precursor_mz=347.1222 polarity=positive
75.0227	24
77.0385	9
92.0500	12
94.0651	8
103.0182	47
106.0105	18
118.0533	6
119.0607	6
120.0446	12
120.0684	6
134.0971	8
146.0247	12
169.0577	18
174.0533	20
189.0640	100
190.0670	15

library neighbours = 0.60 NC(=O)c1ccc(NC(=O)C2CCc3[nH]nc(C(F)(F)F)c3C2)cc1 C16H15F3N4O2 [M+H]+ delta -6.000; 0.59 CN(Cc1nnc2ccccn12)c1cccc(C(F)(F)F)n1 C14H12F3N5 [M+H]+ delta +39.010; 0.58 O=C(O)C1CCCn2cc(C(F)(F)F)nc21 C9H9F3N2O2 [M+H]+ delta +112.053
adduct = [M+H]+
neutral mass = 346.1140
formula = C15H17F3N2O4
fragments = 189.0640 C8H8F3N2+, 174.0533 C8H7F3N+, 106.0105 C3H2F2NO+, 103.0182 C7H3O+, 75.0227 C6H3+
diagnostic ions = 77.0385 = phenyl
smiles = CC(C)(CC(=O)Nc1ccc(C(=O)NCC(F)(F)F)cc1)C(=O)O
instrument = Bruker timsTOF Pro 2
collision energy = 60 eV
ccs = 186.2
